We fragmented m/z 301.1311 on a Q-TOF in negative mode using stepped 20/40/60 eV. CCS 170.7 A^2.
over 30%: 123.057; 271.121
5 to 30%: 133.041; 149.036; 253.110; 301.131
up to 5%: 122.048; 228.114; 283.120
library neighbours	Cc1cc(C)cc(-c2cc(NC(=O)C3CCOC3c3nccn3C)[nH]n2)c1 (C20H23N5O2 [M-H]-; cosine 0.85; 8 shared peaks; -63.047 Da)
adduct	[M-H]-
candidate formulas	C14H26Cl2F2 (+1.4 ppm), C15H18N4O3 (+1.6 ppm), C9H20F2N4O5 (-6.0 ppm), C9H23ClN4O5 (+8.9 ppm); 33 CHNOPSFCl formulas within 10 ppm
formula	C15H18N4O3
precursor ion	C15H17N4O3-
fragments	271.121 C14H15N4O2-; 149.036 C7H5N2O2-; 123.057 C6H7N2O-
groups	amide; pyridine; pyrazole
smiles	Cc1ccc(O)c(NC(=O)C2CCOC2c2ccnn2C)n1
name	(2R,3R)-N-(3-hydroxy-6-methylpyridin-2-yl)-2-(1-methyl-1H-pyrazol-5-yl)oxolane-3-carboxamide
